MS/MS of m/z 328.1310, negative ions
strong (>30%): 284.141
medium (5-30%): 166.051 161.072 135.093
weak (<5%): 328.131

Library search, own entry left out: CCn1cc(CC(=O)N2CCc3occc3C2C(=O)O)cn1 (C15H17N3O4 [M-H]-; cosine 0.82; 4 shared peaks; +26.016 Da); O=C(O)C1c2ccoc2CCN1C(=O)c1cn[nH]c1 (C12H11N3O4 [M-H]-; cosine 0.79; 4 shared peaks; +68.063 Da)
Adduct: [M-H]-
What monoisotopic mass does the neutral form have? 329.1376
MolecularFormula: C17H19N3O4
Can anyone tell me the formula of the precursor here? C17H18N3O4-
Fragmentation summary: 284.141 C16H18N3O2-, 166.051 C8H8NO3-, 161.072 C9H9N2O-, 135.093 C8H11N2-
Translate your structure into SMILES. o1ccc2c1CCN(C(=O)Cc1n[nH]c3c1CCCC3)C2C(=O)O
Which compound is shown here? 5-[2-(4,5,6,7-tetrahydro-1H-indazol-3-yl)acetyl]-4H,5H,6H,7H-furo[3,2-c]pyridine-4-carboxylic acid
MS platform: Bruker timsTOF Pro 2
CE: 20 eV
Collision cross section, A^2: 180.6
